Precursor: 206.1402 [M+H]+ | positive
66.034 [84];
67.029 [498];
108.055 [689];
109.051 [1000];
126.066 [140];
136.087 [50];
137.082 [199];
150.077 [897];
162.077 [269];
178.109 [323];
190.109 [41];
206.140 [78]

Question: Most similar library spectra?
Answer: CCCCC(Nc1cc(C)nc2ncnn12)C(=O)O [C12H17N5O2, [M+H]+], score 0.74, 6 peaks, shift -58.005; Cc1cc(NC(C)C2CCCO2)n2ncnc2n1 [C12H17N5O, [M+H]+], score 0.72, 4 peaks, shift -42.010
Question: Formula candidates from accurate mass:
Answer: C10H15N5 (+0.9 ppm), C7H16FN5O (-4.7 ppm)
Question: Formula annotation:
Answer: C10H15N5
Question: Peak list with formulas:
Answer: 190.109 C9H12N5+; 178.109 C8H12N5+; 162.077 C7H8N5+; 150.077 C6H8N5+
Question: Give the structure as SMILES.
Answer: CCN(CC)c1cc(C)nc2ncnn12
Question: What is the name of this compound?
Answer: trapidil
Question: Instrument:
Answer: Orbitrap ID-X
Question: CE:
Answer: NCE 60
